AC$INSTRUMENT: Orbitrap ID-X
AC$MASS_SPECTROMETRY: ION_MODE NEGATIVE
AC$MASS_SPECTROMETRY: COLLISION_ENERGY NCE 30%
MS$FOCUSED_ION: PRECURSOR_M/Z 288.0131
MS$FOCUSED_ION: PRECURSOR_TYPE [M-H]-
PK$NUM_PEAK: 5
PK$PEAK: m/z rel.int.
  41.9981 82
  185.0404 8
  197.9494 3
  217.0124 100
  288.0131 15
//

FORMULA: C14H8FNO3S
FRAGMENTS: 217.0124 C12H6FOS-; 185.0404 C12H6FO-; 41.9981 CNO-
SMILES: O=C1NC(=O)C(=Cc2ccc(-c3ccc(F)cc3)o2)S1
